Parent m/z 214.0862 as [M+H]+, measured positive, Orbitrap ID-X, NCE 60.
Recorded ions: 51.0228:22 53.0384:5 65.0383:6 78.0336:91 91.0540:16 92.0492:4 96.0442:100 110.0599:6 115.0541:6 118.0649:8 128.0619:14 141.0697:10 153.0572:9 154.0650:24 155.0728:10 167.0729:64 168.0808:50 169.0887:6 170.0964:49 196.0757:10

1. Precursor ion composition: C13H12NO2+
2. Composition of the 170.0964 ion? C12H12N+
3. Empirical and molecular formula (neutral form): C13H11NO2
4. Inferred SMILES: Cc1c(C(=O)O)cccc1-c1ccccn1
